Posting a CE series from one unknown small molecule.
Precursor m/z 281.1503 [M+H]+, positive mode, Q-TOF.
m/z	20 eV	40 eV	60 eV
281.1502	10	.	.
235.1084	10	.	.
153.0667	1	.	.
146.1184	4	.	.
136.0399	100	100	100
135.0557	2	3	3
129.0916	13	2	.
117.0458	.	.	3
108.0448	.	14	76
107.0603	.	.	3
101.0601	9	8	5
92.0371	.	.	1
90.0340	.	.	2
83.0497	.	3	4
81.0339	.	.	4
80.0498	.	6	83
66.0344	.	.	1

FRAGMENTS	136.0399 C7H6NO2+, 129.0916 C7H13O2+, 108.0448 C6H6NO+, 80.0498 C5H6N+
FORMULA	C14H20N2O4
NAME	ethyl 4-[(6-methyl-2-oxo-1,2-dihydropyridin-3-yl)formamido]pentanoate
SMILES	CCOC(=O)CCC(C)NC(=O)c1ccc(C)[nH]c1=O
